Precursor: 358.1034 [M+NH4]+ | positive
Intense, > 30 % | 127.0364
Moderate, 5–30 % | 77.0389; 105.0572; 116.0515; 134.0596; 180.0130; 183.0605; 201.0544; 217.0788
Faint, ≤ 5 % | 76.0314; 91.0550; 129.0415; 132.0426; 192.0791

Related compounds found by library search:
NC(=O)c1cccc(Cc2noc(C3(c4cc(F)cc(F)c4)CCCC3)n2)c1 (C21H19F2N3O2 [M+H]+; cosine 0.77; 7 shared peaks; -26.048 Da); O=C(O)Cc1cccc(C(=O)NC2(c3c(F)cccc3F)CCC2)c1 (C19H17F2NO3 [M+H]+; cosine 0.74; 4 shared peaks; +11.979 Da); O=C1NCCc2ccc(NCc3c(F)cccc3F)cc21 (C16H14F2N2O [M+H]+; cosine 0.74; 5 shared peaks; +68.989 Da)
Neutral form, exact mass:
340.0693
Formula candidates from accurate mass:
C15H14F2N2O3S (+0.7 ppm), C18H10F6 (+2.7 ppm), C8H17ClF3N4O3P (+5.0 ppm); 115 CHNOPSFCl formulas within 10 ppm
Provide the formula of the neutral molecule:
C15H14F2N2O3S
Anything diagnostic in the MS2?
77.0389 = phenyl
Degree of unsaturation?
9
Annotation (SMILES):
NC(=O)c1cccc(CNS(=O)(=O)Cc2c(F)cccc2F)c1
Instrument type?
Bruker timsTOF Pro 2
Collision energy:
60 eV
CCS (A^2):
177.0
